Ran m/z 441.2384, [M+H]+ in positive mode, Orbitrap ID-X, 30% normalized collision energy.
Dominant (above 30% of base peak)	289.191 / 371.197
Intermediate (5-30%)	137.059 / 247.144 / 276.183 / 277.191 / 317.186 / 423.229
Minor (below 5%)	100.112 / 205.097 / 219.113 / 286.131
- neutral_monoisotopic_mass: 440.2311
- Formula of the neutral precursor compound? C25H32N2O5
- Formula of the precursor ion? C25H33N2O5+
- Precursor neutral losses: H2O (water) to 423.229
- In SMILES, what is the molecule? N(C(=O)COc1cccc(OC)c1)c1ccc2c(c1)N(CCC(C)C)C(=O)C(C)(C)CO2
